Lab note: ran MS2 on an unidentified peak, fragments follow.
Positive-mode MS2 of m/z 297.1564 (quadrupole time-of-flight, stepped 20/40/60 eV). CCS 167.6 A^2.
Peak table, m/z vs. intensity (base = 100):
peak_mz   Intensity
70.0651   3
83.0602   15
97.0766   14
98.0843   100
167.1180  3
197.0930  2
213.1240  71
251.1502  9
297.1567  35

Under [M+H]+, neutral M equals 297.1564 - 1.0073 = 296.1491 Da.
Within 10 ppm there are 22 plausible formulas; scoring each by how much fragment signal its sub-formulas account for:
C13H20N4O4 +2.3 ppm, 100%
C8H21ClN8O2 +5.1 ppm, 99%
C11H17FN8O -6.1 ppm, 100%
C13H20F4N2O -6.9 ppm, 100%
Parsimony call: C13H20N4O4 (+2.3 ppm, RDBE 6) beats C11H17FN8O, which covers the fragments equally but needs more heteroatom kinds.
My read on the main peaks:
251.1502 C12H19N4O2+, loss of formic acid (or H2O + CO) (CH2O2)
213.1240 C10H17N2O3+, loss of C3H4N2O
167.1180 C9H15N2O+, loss of C4H6N2O3
98.0843 C5H10N2+, loss of C8H11N2O4
97.0766 C5H9N2+, loss of C8H12N2O4
83.0602 C4H7N2+, loss of C9H14N2O4
Likely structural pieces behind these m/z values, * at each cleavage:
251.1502 *C1(N2CCN(Cc3noc(C)n3)CC2)CCOC1
213.1240 *CN1CCN(C2(C(=O)O)CCOC2)CC1
167.1180 *CN1CCN(C2(*)CCOC2)CC1
98.0843 *CN1CCN(*)CC1
The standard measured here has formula C13H20N4O4 and structure Cc1nc(CN2CCN(C3(C(=O)O)CCOC3)CC2)no1.
